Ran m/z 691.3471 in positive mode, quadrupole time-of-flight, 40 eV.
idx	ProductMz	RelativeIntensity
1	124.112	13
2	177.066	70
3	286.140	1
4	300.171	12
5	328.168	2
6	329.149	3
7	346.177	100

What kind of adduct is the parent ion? [2M+H]+. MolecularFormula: C18H23N3O4. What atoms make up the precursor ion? C36H47N6O8+. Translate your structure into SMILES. NC(=O)NCc1ccc(C(=O)N2C(C(=O)O)CC3CCCCC32)cc1.
